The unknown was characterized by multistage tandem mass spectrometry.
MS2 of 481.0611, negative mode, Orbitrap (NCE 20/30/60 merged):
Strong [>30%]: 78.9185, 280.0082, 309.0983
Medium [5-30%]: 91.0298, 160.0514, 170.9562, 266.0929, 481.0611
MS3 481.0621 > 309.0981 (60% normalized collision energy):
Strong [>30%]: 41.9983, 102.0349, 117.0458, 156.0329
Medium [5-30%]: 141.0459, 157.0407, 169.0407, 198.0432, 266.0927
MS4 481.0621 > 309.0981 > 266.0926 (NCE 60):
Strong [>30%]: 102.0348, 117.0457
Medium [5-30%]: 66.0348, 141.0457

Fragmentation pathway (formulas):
C21H18BrN6O3- -(C5H5BrN2)-> C16H13N4O3- -(CHNO)-> C15H12N3O2-
1. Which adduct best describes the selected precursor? [M-H]-
2. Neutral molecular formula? C21H19BrN6O3
3. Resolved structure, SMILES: NC(=O)c1nn(CC(=O)N2C(C(=O)Nc3cccc(Br)n3)CC3CC32)c2ccccc12
4. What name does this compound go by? Complement factor D-IN-1
